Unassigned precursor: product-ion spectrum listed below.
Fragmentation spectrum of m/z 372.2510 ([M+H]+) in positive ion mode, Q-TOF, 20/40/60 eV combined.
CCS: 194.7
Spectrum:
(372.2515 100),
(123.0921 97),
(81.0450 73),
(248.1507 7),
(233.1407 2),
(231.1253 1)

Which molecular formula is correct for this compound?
C19H29N7O
Can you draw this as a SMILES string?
CNC(=O)c1nc(C)c(C)c(N2CCC(NCc3cn(C(C)C)cn3)C2)n1
